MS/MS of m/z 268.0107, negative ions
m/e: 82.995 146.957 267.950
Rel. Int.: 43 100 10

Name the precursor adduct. [M-H]-. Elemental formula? C11H11NO3S2. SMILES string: CN(c1ccc(O)cc1)S(=O)(=O)c1cccs1. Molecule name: N-(4-hydroxyphenyl)-N-methylthiophene-2-sulfonamide. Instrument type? Orbitrap ID-X. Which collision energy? NCE 20%.
